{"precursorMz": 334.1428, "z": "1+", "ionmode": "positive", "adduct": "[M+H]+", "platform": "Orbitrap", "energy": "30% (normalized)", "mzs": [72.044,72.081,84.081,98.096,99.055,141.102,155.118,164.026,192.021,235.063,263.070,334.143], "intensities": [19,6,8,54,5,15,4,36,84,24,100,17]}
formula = C16H20ClN5O
smiles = Cc1c(C(=O)NCCN2CCCC2)nnn1-c1cccc(Cl)c1
